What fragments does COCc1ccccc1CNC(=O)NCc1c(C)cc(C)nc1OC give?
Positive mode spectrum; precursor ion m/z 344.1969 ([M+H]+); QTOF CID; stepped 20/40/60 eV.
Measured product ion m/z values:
Mz: [77.039, 79.054, 91.054, 93.070, 105.070, 106.067, 107.073, 118.066, 120.081, 122.097, 135.068, 138.092, 150.092, 152.107, 193.098, 312.171]
abundance: [71, 42, 67, 94, 190, 72, 82, 23, 590, 113, 31, 249, 999, 69, 67, 92]
label: ["C6H5+", "C6H7+", "C7H7+", "C7H9+", "C8H9+", "C7H8N+", "C7H9N+", "C8H8N+", "C8H10N+", "C8H12N+", "C8H9NO+", "C8H12NO+", "C9H12NO+", "C9H14NO+", "C10H13N2O2+", "C18H22N3O2+"]
CCS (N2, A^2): 178.1
